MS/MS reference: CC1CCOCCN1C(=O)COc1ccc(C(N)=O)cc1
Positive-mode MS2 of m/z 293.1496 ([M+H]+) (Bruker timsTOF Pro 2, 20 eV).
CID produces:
221.093	100
293.150	93
222.077	54
276.123	24
204.066	13
128.107	10
239.102	7
150.055	6
114.091	5
85.052	4
116.107	4
156.102	3
86.060	2
CCS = 174.2
